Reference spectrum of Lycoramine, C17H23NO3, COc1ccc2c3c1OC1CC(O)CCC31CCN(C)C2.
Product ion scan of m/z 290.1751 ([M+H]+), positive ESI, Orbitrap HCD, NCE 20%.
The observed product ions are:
ProductMz	relative abundance	ion
44.0495	7	C2H6N+
153.1146	4	C9H15NO+
189.0909	7	C12H13O2+
215.1066	6	C14H15O2+
233.1173	34	C14H17O3+
272.1647	5	C17H22NO2+
290.1751	100	C17H24NO3+
